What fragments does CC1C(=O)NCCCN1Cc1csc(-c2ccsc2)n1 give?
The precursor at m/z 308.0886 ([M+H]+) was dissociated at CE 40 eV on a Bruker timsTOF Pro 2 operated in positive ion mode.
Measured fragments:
mz[223.036]=3,
mz[209.021]=3,
mz[181.990]=10,
mz[179.994]=100,
mz[152.984]=2,
mz[110.006]=6,
mz[70.995]=9
CCS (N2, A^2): 165.2
